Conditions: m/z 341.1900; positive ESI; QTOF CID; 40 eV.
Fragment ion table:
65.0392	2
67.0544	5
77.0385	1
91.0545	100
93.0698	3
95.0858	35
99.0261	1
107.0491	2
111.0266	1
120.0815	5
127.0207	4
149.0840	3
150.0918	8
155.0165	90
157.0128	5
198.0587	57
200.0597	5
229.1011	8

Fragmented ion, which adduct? [M+H]+. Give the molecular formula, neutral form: C17H28N2O3S. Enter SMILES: CN(Cc1cccc(S(=O)(=O)N(C)C)c1)C1(CO)CCCCC1.
